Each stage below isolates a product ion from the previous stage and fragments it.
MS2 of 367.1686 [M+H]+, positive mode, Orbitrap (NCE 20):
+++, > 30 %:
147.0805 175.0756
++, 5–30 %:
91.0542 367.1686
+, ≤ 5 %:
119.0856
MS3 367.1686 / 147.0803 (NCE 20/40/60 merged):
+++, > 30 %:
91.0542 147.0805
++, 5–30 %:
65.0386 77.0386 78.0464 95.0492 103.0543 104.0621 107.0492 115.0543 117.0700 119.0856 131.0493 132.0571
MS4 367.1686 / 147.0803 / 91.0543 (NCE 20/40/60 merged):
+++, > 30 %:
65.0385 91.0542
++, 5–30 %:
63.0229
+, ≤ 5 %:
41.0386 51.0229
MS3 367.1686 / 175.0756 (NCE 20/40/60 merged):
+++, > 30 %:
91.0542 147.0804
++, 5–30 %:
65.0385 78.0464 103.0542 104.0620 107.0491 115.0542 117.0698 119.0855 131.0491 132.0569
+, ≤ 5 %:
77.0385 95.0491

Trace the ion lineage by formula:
C18H27N2O4S+, minus C8H16N2O3S gives C10H11O+, minus C3H4O gives C7H7+
C18H27N2O4S+, minus C7H16N2O2S gives C11H11O2+
What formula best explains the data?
C18H26N2O4S
Give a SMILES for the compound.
O=S(=O)(CC)N1CCC(NC(=O)C2(c3ccccc3OC)CC2)CC1
